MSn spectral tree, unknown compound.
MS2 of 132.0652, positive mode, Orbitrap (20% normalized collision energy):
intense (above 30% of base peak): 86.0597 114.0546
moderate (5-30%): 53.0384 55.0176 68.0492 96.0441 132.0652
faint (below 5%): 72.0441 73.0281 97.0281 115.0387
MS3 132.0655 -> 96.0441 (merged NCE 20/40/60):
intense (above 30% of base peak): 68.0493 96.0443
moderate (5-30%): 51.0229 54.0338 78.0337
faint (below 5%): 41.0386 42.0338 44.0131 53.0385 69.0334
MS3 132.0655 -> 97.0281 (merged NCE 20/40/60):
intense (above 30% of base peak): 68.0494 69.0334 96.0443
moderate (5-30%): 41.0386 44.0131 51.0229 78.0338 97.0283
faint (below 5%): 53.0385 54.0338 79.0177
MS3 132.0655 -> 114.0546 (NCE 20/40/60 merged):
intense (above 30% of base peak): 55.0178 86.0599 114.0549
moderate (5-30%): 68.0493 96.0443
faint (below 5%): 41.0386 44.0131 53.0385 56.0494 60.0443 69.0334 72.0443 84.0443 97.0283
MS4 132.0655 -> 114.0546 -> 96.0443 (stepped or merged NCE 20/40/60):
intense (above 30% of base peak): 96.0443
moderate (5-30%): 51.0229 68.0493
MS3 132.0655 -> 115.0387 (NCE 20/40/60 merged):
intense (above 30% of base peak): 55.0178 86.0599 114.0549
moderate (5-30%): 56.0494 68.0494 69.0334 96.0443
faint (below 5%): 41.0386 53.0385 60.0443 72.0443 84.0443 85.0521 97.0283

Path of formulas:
C5H10NO3+ -(H4O2)-> C5H6NO+
C5H10NO3+ -(H5NO)-> C5H5O2+
C5H10NO3+ -(H2O)-> C5H8NO2+ -(H2O)-> C5H6NO+
C5H10NO3+ -(H3N)-> C5H7O3+
1. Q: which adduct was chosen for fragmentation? [M+H]+
2. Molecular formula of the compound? C5H9NO3
3. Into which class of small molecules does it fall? Amino acids, peptides, and analogues
4. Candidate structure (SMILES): NCC(=O)CCC(=O)O
5. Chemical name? 5-Aminolevulinic acid
